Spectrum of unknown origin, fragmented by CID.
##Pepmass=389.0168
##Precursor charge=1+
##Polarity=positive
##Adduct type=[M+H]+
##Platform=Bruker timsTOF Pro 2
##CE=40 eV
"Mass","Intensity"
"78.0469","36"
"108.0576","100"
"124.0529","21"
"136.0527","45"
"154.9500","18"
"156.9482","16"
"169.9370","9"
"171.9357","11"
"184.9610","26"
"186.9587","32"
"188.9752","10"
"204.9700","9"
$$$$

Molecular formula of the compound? C14H17BrN2O4S
Suggested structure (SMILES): COc1cc(S(=O)(=O)n2ccnc2C(C)C)c(OC)cc1Br
